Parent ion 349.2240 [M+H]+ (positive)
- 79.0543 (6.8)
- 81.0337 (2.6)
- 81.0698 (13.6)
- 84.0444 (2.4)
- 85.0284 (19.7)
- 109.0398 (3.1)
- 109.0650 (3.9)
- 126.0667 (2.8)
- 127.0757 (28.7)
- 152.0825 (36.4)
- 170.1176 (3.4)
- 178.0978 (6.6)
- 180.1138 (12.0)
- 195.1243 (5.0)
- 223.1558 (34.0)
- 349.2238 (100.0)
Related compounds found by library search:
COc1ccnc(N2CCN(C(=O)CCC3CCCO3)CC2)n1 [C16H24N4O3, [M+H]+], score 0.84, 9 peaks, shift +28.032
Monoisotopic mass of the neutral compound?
348.2161
Formulas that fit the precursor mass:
C18H28N4O3 (+1.7 ppm), C16H30F2N4S (+2.3 ppm), C16H25FN8 (-5.4 ppm), C18H28F4N2 (-6.1 ppm), C15H29F5N2O (-9.4 ppm); 22 CHNOPSFCl formulas within 10 ppm
Formula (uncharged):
C18H28N4O3
Which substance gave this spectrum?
1-[4-(4-ethoxy-6-methylpyrimidin-2-yl)piperazin-1-yl]-3-(oxolan-2-yl)propan-1-one
Assigned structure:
C1CCOC1CCC(=O)N1CCN(c2nc(C)cc(OCC)n2)CC1
Instrument:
Bruker timsTOF Pro 2
Which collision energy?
stepped 20/40/60 eV
Collision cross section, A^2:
182.8
